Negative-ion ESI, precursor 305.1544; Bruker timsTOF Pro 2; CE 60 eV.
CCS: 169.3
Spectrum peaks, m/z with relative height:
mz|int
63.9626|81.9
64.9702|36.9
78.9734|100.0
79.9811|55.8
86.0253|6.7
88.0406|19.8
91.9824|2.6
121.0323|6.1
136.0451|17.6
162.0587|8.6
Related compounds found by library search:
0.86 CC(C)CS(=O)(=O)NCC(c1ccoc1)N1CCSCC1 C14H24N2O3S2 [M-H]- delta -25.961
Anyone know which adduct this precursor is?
[M-H]-
Composition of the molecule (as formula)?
C13H26N2O4S
Translate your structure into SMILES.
CCCCS(=O)(=O)N1CCCC(N(C)CC(=O)O)CC1
What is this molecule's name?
2-{[1-(butane-1-sulfonyl)azepan-4-yl](methyl)amino}acetic acid
